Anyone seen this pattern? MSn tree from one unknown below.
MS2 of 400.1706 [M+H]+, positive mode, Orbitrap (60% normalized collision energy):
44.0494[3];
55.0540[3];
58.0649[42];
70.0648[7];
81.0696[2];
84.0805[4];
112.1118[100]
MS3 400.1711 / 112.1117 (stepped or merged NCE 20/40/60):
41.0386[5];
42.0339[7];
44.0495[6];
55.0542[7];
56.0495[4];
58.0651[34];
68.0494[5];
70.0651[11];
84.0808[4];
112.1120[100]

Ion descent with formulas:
C18H27FN3O4S+, minus C11H13FN2O4S gives C7H14N+
{"formula": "C18H26FN3O4S", "smiles": "CN1CCCCC1CN1CCN(S(=O)(=O)c2cc(F)cc(C(=O)O)c2)CC1"}
